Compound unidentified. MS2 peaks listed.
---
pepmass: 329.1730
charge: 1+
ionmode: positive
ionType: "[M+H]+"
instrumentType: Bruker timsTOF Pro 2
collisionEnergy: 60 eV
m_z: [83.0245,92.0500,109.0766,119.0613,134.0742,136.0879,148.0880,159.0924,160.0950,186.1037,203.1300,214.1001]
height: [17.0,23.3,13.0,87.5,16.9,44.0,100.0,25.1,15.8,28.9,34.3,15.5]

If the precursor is [M+H]+, then M = 329.1730 - 1.0073 = 328.1657 Da.
44 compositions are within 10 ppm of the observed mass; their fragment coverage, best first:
C16H20N6O2 +2.9 ppm, 100%
C13H21FN6O3 -0.6 ppm, 93%
C14H25N4O3P -2.1 ppm, 93%
C11H21ClN10 +5.5 ppm, 89%
C13H24N6O2S -7.4 ppm, 89%
Given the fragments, C16H20N6O2 is the most plausible formula (+2.9 ppm; RDBE 10).
Key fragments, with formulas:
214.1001 C12H12N3O+, loss of C4H9N3O
203.1300 C11H15N4+, loss of C5H6N2O2
186.1037 C11H12N3+, loss of C5H9N3O2
159.0924 C10H11N2+, loss of C6H10N4O2
148.0880 C8H10N3+, loss of C8H11N3O2
136.0879 C7H10N3+, loss of C9H11N3O2
119.0613 C7H7N2+, loss of C9H14N4O2
92.0500 C6H6N+, loss of C10H15N5O2
83.0245 C3H3N2O+, loss of C13H18N4O
Hit: N-[1-(2-cyclopropylpyrimidin-4-yl)-3-(3-methyl-1,2,4-oxadiazol-5-yl)pyrrolidin-3-yl]acetamide, C16H20N6O2, CC(=O)NC1(c2nc(C)no2)CCN(c2ccnc(C3CC3)n2)C1
